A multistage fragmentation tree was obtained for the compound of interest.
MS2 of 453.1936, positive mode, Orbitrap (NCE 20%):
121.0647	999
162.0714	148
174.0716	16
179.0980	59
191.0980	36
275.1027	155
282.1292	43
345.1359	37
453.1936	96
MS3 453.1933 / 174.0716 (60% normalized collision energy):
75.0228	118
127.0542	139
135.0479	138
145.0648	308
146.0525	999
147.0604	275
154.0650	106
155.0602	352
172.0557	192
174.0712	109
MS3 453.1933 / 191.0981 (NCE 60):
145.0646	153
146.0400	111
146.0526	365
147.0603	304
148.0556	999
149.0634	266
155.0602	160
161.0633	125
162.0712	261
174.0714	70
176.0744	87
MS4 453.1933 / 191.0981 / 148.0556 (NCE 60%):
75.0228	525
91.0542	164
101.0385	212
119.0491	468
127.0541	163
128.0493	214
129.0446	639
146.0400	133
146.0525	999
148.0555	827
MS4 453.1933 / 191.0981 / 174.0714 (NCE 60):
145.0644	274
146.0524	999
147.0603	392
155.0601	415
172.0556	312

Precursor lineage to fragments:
C24H26FN4O4+, minus C13H14N2O4 gives C11H12FN2+, minus C2H5N gives C9H7FN+
C24H26FN4O4+, minus C13H14N2O4 gives C11H12FN2+, minus H3N gives C11H9FN+
Precursor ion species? [M+H]+
Formula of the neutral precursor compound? C24H25FN4O4
Write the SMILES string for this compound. COc1ccccc1CN1C(=O)NC(CCC(=O)NCCc2c[nH]c3ccc(F)cc23)C1=O
